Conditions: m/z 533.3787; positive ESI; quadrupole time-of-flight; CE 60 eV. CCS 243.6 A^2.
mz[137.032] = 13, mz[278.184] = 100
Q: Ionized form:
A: [2M+Na]+
Q: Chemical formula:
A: C13H25N3O2
Q: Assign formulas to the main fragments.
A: 278.184 C13H25N3NaO2+; 137.032 C4H6N2NaO2+
Q: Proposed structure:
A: CNC(=O)CNC(=O)NC1CCC(C)(C)CC1C
